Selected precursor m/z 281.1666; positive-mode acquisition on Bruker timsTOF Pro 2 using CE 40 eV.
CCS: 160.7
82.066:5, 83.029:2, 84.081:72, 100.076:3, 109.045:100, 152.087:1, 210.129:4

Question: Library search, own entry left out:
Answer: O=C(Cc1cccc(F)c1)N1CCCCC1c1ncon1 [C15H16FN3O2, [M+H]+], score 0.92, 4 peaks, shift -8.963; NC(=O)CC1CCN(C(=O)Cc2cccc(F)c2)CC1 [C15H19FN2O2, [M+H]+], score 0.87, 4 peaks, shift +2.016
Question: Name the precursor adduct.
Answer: [M+H]+
Question: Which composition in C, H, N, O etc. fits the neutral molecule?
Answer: C15H21FN2O2
Question: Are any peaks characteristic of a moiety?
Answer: 109.045 = fluorobenzyl; 84.081 = tetrahydropyridinium (piperidine type)
Question: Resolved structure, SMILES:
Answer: CC(N)C(=O)N1CCC(OCc2ccccc2F)CC1
